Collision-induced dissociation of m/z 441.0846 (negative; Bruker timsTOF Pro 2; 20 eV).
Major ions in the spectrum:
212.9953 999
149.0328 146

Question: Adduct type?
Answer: [M+HCOO]-
Question: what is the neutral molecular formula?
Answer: C17H15F3N4O2S
Question: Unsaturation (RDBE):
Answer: 11
Question: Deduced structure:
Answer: Cn1cc(S(=O)(=O)N2CC=C(c3ccc(C#N)cc3)CC2)c(C(F)(F)F)n1
